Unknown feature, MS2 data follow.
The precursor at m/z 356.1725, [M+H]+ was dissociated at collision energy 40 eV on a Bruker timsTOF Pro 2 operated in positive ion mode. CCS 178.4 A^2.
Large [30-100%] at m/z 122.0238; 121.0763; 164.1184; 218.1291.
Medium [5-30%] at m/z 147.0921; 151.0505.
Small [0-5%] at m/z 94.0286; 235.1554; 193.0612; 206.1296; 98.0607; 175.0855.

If [M+H]+ is correct, the neutral compound is 356.1725 - 1.0073 = 355.1652 Da.
46 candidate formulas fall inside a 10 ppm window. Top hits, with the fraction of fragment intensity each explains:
C15H22FN5O4 -1.0 ppm, 100%
C18H21N5O3 +2.2 ppm, 100%
C16H26N3O4P -2.4 ppm, 100%
C17H26ClN3O3 -2.9 ppm, 100%
C13H22ClN9O +4.6 ppm, 100%
Coverage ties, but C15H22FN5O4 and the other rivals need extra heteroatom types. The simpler C18H21N5O3 is right (+2.2 ppm; RDBE 11).
Formulas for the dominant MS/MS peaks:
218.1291 C12H16N3O+, loss of C6H6N2O2
164.1184 C9H14N3+, loss of C9H8N2O3
147.0921 C9H11N2+, loss of C9H11N3O3
122.0238 C6H4NO2+, loss of C12H18N4O
121.0763 C7H9N2+, loss of C11H13N3O3
Bond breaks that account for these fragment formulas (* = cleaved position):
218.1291 *CCC(=O)N1CCN(c2ccccn2)CC1
164.1184 *N1CCN(c2ccccn2)CC1
147.0921 *CCN(CC*)c1ccccn1
122.0238 *C(=O)c1ccc(O)nc1
The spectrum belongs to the C18H21N5O3 compound O=C(NCCC(=O)N1CCN(c2ccccn2)CC1)c1ccc(O)nc1.
